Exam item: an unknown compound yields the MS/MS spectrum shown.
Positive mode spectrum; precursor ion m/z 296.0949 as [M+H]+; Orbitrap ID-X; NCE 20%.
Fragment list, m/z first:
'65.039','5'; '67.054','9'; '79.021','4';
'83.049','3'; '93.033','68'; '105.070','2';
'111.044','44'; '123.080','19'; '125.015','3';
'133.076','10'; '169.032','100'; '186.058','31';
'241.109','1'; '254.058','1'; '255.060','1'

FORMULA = C14H17NO4S
SMILES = Cc1cc(S(=O)(=O)NC2C=CC(C(=O)O)C2)ccc1C
